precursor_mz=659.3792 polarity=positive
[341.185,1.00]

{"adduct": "[2M+Na]+", "formula": "C18H26N2O3", "instrument": "Bruker timsTOF Pro 2", "collision_energy": "60 eV", "ccs": "263.9"}
